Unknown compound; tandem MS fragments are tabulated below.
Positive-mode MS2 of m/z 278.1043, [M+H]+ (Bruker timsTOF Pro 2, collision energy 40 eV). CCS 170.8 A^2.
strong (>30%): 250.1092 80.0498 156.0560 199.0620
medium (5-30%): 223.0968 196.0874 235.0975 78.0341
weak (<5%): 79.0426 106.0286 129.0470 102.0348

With [M+H]+ as the ion type, we get M = 278.1043 - 1.0073 = 277.0970.
Mass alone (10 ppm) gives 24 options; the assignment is C15H11N5O, error +2.4 ppm, RDBE 13.
Annotated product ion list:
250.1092 C14H12N5+, loss of carbon monoxide (CO)
199.0620 C10H7N4O+, loss of C5H5N
156.0560 C9H6N3+, loss of C6H6N2O
106.0286 C6H4NO+, loss of C9H8N4
80.0498 C5H6N+, loss of C10H6N4O
79.0426 C5H5N+, loss of C10H7N4O
78.0341 C5H4N+, loss of C10H8N4O
Cleavage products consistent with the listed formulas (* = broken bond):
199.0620 *C(=O)Nc1ccc(-c2cncnc2)cn1
156.0560 *c1ccc(-c2cncnc2)cn1
106.0286 *C(=O)c1ccncc1
80.0498 *c1ccncc1
Conclusion: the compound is O=C(Nc1ccc(-c2cncnc2)cn1)c1ccncc1, formula C15H11N5O.
